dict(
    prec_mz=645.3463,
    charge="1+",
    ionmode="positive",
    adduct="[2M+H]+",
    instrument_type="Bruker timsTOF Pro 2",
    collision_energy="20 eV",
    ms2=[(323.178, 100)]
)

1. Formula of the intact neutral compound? C17H23FN2O3
